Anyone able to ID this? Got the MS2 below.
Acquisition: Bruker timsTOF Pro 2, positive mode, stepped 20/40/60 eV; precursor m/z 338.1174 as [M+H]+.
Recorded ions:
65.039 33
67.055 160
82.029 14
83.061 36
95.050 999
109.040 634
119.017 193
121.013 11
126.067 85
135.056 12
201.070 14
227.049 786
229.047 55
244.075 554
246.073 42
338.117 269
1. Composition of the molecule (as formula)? C15H19N3O4S
2. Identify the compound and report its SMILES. C(=O)(NCCc1ccco1)c1cnn(C2CCS(=O)(=O)C2)c1C
